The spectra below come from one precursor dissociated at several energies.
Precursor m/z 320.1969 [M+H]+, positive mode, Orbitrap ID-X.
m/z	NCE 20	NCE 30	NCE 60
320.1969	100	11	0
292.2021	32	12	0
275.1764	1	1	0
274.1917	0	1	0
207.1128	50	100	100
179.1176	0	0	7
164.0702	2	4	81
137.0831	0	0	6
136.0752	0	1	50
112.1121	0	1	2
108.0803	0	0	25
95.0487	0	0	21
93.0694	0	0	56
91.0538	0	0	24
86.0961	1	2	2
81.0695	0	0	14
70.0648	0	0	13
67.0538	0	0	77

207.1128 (C11H15N2O2+) becomes the base peak at high energy, while 320.1969 (C17H26N3O3+) holds that role at low energy.
1. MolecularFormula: C17H25N3O3
2. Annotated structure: CC(C)CC1C(=O)NCCN1C(=O)c1cc(C(C)C)[nH]c(=O)c1
